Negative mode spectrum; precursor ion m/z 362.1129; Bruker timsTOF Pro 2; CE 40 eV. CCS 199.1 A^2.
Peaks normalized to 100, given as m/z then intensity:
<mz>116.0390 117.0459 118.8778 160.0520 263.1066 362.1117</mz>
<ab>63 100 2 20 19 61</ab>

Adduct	[M-H]-
Formula	C18H16F3N3O2
Fragments	160.0520 C8H6N3O-, 117.0459 C7H5N2-
Smiles	O=C(NCc1ccc(COCC(F)(F)F)cc1)c1ccc2[nH]cnc2c1
